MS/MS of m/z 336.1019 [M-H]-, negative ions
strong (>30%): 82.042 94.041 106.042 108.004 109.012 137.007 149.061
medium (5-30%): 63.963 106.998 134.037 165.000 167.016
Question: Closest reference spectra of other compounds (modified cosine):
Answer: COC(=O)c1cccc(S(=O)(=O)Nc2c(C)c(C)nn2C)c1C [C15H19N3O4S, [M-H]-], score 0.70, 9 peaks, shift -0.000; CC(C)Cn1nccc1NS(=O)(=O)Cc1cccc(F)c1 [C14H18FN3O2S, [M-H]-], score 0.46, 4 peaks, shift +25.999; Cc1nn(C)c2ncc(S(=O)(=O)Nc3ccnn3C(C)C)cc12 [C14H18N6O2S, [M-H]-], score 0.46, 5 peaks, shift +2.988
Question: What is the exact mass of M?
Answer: 337.1096
Question: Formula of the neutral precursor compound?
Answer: C15H19N3O4S
Question: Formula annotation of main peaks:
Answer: 149.061 C9H9O2-, 137.007 C7H5OS-, 109.012 C6H5S-, 94.041 C4H4N3-, 82.042 C3H4N3-
Question: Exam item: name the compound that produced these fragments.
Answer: methyl 2-methyl-3-[(1-propyl-1H-pyrazol-5-yl)sulfamoyl]benzoate
Question: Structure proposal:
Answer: c1(S(=O)(=O)Nc2ccnn2CCC)cccc(C(=O)OC)c1C
Question: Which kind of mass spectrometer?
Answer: Bruker timsTOF Pro 2
Question: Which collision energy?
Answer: 60 eV
Question: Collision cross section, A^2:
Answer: 177.1
